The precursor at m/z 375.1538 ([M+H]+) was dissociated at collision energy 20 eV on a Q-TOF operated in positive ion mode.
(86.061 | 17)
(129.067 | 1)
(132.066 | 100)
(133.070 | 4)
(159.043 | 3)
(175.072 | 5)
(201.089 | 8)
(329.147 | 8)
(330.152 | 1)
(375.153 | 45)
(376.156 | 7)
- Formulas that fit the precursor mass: C12H27N2O9P (+3.0 ppm), C17H21F3N2O4 (+3.2 ppm), C10H24FN6O6P (-3.7 ppm); 101 CHNOPSFCl formulas within 10 ppm
- Formula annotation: C17H21F3N2O4
- Can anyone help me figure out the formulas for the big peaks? 329.147 C16H20F3N2O2+, 201.089 C11H12F3+, 175.072 C6H11N2O4+, 132.066 C5H10NO3+, 86.061 C4H8NO+
- Sum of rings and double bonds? 7
- Which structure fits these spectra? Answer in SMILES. O=C(NC(c1ccc(C(F)(F)F)cc1)C(C)C)N1CCOC(C(=O)O)C1
- Identified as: 4-({2-methyl-1-[4-(trifluoromethyl)phenyl]propyl}carbamoyl)morpholine-2-carboxylic acid
